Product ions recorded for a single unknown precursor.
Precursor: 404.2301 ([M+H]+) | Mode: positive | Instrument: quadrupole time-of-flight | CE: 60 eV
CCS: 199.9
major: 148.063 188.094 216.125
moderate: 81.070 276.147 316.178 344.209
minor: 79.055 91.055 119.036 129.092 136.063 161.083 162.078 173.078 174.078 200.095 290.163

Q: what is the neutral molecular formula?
C20H29N5O4
Structure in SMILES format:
COC(=O)C1(C)CCCN(c2ncnc3c2ncn3CC(CO)C2CCOC2)C1
